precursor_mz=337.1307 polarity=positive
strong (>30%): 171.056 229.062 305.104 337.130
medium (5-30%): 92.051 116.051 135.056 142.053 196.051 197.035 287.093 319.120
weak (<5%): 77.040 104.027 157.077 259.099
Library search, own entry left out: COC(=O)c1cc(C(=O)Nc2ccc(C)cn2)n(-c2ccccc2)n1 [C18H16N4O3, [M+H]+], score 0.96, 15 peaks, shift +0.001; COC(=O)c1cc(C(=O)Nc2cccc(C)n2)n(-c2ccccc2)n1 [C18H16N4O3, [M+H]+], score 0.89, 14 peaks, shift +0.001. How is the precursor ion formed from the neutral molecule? [M+H]+. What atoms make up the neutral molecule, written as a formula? C18H16N4O3. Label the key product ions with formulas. 305.104 C17H13N4O2+; 229.062 C12H9N2O3+; 171.056 C10H7N2O+. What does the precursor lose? CH4O (methanol) to 305.104. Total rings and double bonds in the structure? 13. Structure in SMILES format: c1ccccc1-n1nc(C(=O)OC)cc1C(=O)Nc1cc(C)ccn1. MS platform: Bruker timsTOF Pro 2. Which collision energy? 20/40/60 eV combined. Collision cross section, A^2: 183.9.
